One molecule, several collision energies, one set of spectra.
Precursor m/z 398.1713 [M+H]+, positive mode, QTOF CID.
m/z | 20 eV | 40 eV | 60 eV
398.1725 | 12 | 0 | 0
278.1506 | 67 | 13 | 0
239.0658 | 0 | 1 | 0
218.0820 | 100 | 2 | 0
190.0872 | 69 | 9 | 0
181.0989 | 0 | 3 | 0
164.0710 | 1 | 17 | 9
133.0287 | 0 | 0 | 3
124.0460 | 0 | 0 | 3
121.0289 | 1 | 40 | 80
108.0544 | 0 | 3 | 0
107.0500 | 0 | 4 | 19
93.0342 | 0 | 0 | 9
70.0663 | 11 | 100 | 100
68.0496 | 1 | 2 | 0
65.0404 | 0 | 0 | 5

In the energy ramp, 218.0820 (C12H12NO3+) starts as the base peak and 70.0663 (C4H8N+) ends as it.
{"fragments": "278.1506 C14H20N3O3+; 218.0820 C12H12NO3+; 190.0872 C11H12NO2+; 164.0710 C9H10NO2+; 121.0289 C7H5O2+; 107.0500 C7H7O+; 70.0663 C4H8N+", "formula": "C21H23N3O5", "smiles": "NC(=O)COc1cccc(CNC(=O)C2CCCN2C(=O)c2ccccc2O)c1"}
